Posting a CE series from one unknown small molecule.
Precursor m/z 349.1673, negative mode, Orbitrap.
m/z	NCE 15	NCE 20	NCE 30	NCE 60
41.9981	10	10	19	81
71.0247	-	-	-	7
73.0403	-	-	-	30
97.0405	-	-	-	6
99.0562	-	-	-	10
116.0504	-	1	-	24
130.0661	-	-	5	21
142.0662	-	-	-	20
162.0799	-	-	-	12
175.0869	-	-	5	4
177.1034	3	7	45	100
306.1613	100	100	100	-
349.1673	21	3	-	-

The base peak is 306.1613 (C19H20N3O-) when the collision energy is low and 177.1034 (C10H13N2O-) when it is high.
Adduct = [M-H]-
Fragments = 306.1613 C19H20N3O-, 177.1034 C10H13N2O-, 142.0662 C10H8N-, 130.0661 C9H8N-, 116.0504 C8H6N-, 73.0403 C2H5N2O-, 41.9981 CNO-
Formula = C20H22N4O2
Smiles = c1ccc2c(CC(NC(N)=O)C(=O)NC(C)c3ccccc3)c[nH]c2c1
